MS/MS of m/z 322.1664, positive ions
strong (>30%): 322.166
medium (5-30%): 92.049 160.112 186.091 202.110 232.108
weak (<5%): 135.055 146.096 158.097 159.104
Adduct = [M+H]+
Formula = C18H19N5O
Name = 1-(2,4-dimethylphenyl)-5-methyl-N-(pyridin-3-ylmethyl)-1H-1,2,3-triazole-4-carboxamide
Smiles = Cc1ccc(-n2nnc(C(=O)NCc3cccnc3)c2C)c(C)c1
Instrument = Orbitrap ID-X
Collision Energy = NCE 20%
